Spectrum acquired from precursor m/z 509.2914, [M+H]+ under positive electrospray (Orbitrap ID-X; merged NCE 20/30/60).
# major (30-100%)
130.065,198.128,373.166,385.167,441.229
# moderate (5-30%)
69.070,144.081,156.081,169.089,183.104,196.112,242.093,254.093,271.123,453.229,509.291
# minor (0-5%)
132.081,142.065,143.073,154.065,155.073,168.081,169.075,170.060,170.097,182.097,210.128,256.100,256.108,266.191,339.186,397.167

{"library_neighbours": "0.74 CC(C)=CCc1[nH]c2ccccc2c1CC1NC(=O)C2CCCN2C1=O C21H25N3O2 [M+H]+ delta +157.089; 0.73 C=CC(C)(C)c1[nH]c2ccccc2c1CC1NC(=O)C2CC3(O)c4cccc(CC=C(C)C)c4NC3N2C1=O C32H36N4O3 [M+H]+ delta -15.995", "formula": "C32H36N4O2", "smiles": "C=CC(C)(C)C12CC3C(=O)N4C(CC5(C(C)(C)C=C)c6ccccc6NC45)C(=O)N3C1Nc1ccccc12", "name": "Amauromine"}
